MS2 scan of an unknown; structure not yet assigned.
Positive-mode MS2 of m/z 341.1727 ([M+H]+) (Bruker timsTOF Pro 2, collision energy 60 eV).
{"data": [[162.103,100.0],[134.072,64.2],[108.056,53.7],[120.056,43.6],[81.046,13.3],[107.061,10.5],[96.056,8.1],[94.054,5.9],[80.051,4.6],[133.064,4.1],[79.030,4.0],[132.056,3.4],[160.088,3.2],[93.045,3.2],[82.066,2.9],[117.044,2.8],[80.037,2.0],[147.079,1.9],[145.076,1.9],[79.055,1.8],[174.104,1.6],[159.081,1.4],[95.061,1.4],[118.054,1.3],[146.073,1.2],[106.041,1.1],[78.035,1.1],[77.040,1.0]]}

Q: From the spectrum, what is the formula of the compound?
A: C17H20N6O2
Q: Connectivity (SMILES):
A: CN(Cc1nc(-c2ccoc2)no1)C1CCCN(c2cccnn2)C1
